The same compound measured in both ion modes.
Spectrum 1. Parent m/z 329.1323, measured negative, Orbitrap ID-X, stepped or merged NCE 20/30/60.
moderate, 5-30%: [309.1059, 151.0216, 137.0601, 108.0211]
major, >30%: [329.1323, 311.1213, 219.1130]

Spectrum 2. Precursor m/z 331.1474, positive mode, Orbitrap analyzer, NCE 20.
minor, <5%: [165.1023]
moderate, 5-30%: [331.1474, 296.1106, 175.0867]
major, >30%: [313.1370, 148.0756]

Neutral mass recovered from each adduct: 330.1396 from 329.1323 as [M-H]-, 330.1401 from 331.1474 as [M+H]+.
Formula	C18H22N2O2S
Fragments	from the [M-H]- precursor, 311.1213 C18H19N2OS-; 219.1130 C12H15N2O2-; 151.0216 C8H7OS-; 108.0211 C6H4O2-
Smiles	CN(C)c1cccc(C(=O)NCC2(O)CCCc3sccc32)c1
